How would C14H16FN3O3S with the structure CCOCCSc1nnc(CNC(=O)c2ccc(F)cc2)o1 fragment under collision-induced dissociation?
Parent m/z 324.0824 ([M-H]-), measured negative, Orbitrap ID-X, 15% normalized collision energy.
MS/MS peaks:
| m/z | rel_int | assignment |
| --- | --- | --- |
| 41.9980 | 100 | CNO- |
| 173.0379 | 62 |  |
| 105.0373 | 13 | C4H9OS- |
